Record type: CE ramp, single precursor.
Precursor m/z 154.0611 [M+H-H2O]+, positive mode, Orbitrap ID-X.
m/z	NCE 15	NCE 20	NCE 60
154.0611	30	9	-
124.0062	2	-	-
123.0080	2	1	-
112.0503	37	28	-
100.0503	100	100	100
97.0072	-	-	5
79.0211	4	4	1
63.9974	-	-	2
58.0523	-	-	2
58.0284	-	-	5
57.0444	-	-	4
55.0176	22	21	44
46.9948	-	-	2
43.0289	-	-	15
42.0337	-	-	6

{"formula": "C6H9N3O3", "smiles": "Cn1cnn(CCC(=O)O)c1=O"}
